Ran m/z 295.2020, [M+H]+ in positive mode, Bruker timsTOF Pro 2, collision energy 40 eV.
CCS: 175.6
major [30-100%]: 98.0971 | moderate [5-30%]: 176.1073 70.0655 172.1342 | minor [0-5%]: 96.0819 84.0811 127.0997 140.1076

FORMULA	C16H26N2O3
GROUPS	alcohol, methoxy, tertiary amine, aniline nitrogen, benzene ring, piperidine
SMILES	COCC(O)CN1CCC(Nc2cccc(OC)c2)CC1
